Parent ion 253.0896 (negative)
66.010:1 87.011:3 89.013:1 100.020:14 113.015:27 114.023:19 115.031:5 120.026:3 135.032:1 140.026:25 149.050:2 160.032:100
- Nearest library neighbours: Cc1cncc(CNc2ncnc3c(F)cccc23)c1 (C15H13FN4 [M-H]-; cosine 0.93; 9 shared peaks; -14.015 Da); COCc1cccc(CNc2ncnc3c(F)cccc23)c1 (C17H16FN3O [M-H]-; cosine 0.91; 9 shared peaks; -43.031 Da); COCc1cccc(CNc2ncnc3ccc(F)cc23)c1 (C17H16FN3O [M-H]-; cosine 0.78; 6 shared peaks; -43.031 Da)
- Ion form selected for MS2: [M-H]-
- Mass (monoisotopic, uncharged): 254.0968
- Deduce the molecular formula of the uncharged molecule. C14H11FN4
- Product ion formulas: 160.032 C8H3FN3-; 140.026 C8H2N3-
- IHD? 11
- Output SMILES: Fc1cccc2c(NCc3cccnc3)ncnc12
- Which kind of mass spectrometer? Bruker timsTOF Pro 2
- Which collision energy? 60 eV
- Collision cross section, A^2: 156.3
